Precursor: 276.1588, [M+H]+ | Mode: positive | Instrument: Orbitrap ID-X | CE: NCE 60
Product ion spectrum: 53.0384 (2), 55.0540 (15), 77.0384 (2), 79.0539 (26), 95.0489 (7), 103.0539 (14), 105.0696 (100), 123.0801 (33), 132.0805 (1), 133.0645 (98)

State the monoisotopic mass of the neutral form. 275.1521. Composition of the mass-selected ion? C16H22NO3+. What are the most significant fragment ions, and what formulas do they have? 133.0645 C9H9O+, 105.0696 C8H9+, 103.0539 C8H7+, 95.0489 C6H7O+, 79.0539 C6H7+, 55.0540 C4H7+. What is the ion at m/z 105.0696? C8H9+. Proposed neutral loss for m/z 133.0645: C7H13NO2. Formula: C16H21NO3. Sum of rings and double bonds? 7. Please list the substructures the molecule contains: carboxylic acid, amide, benzene ring. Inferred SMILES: Cc1ccc(C(=O)N(CCC(=O)O)CC2CC2)cc1C.
